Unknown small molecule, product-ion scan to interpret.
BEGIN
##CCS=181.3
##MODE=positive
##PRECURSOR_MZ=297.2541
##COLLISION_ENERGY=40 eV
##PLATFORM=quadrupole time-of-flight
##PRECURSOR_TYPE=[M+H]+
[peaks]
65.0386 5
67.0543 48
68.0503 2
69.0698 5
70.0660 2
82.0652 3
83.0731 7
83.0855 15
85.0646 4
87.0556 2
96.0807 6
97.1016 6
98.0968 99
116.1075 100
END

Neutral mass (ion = [M+H]+): 297.2541 - 1.0073 = 296.2468 Da.
How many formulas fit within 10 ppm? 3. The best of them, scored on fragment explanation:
C17H32N2O2 +1.5 ppm, 100%
C10H29FN8O +6.7 ppm, 33%
C15H31F3N2 +9.8 ppm, 0%
Chosen: C17H32N2O2. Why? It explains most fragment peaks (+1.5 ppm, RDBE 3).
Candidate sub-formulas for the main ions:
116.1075 C6H14NO+, loss of C11H19NO
98.0968 C6H12N+, loss of C11H21NO2
97.1016 C7H13+, loss of C10H20N2O2
96.0807 C6H10N+, loss of C11H23NO2
83.0855 C6H11+, loss of C11H22N2O2
83.0731 C5H9N+, loss of C12H24NO2
69.0698 C5H9+, loss of C12H24N2O2
67.0543 C5H7+, loss of C12H26N2O2
65.0386 C5H5+, loss of C12H28N2O2
Substructures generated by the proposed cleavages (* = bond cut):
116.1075 *N(C)CC1CC(O)C1
98.0968 *C1CC(CN(*)C)C1
97.1016 *CC1CCCCC1
96.0807 *C1CC(CN(*)C)C1
Solution: 1-(4-cyclohexylbutan-2-yl)-3-[(3-hydroxycyclobutyl)methyl]-3-methylurea (C17H32N2O2), SMILES CC(CCC1CCCCC1)NC(=O)N(C)CC1CC(O)C1.
